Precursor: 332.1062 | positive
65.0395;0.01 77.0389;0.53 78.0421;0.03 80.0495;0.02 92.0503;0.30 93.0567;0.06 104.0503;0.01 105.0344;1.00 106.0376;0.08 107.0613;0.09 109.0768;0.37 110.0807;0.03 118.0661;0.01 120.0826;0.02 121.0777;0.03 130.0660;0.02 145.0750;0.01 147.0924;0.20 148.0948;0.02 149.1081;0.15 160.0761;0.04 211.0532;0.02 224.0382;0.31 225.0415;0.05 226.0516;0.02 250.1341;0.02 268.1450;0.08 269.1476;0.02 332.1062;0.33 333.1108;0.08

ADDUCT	[M+H]+
NEUTRAL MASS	331.0991
FORMULA	C16H17N3O3S
GROUPS	amide; sulfonamide; benzene ring; pyridine
SMILES	O=C(c1ccccc1)N1CC(S(=O)(=O)NCc2ccccn2)C1
INSTRUMENT	Bruker timsTOF Pro 2
COLLISION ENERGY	stepped 20/40/60 eV
CCS	170.3
